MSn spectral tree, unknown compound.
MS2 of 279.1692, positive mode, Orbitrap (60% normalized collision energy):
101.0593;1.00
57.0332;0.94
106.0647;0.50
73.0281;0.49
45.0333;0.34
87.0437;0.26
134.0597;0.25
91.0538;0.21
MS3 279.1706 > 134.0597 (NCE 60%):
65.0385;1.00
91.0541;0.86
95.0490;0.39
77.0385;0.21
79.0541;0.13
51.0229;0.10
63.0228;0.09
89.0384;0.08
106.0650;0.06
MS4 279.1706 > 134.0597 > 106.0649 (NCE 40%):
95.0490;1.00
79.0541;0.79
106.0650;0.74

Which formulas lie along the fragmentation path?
C15H23N2O3+ -(C7H15NO2)-> C8H8NO+ -(CO)-> C7H8N+
1. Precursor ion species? [M+H]+
2. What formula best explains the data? C15H22N2O3
3. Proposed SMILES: c1(CNCC)ccccc1NC(=O)C1OCCOC1C
4. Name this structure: rac-(2R,3R)-N-{2-[(ethylamino)methyl]phenyl}-3-methyl-1,4-dioxane-2-carboxamide
